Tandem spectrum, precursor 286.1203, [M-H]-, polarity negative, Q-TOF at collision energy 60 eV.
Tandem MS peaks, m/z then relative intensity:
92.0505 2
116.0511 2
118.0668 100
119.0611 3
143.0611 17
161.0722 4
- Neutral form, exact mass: 287.1270
- What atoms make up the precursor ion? C15H16N3O3-
- Major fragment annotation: 161.0722 C9H9N2O-, 143.0611 C9H7N2-, 119.0611 C7H7N2-, 118.0668 C8H8N-
- How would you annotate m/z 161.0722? C9H9N2O-
- Which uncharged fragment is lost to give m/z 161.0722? C6H7NO2
- Top-ranked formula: C15H17N3O3
- Number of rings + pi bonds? 9
- Substructures: amide; imide; urea; benzene ring
- Report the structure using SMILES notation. CC1CC1C(=O)Nc1ccc(C2CC(=O)NC(=O)N2)cc1
